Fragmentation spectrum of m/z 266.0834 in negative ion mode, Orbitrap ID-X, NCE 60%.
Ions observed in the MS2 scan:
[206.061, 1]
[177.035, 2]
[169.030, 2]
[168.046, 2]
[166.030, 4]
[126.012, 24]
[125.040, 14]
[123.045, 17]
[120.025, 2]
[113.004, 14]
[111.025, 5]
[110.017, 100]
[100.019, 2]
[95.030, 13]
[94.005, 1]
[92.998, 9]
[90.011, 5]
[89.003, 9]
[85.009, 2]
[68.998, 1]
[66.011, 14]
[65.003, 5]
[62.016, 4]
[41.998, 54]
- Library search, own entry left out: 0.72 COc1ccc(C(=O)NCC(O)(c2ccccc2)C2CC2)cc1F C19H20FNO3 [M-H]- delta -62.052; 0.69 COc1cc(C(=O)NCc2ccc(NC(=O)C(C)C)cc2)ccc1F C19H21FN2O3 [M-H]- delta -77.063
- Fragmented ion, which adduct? [M-H]-
- Proposed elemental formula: C13H14FNO4
- Annotate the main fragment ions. 125.040 C7H6FO-; 110.017 C6H3FO-; 95.030 C6H4F-; 66.011 C4H2O-; 41.998 CNO-
- Informative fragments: 41.998 = cyanate
- Structure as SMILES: COc1cc(C(=O)N2CCC(C(=O)O)C2)ccc1F
